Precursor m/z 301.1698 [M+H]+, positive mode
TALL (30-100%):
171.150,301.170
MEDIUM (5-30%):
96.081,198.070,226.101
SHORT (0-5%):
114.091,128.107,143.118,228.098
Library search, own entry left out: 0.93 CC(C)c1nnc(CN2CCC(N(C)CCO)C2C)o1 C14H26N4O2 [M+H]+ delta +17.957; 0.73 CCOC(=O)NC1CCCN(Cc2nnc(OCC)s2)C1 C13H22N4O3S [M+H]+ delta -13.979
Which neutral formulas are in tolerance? C13H24N4O2S (+1.8 ppm), C10H23ClF2N6 (-5.2 ppm), C10H26Cl2N6 (+9.7 ppm); 21 CHNOPSFCl formulas within 10 ppm
Molecular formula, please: C13H24N4O2S
Peak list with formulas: 226.101 C10H16N3OS+; 198.070 C8H12N3OS+; 171.150 C9H19N2O+
Anyone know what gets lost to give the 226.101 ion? C3H9NO
Structure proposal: CCOc1nnc(CN2CCC(N(C)CCO)C2C)s1
Which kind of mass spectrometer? Bruker timsTOF Pro 2
Which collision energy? 20 eV
Collision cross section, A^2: 166.6
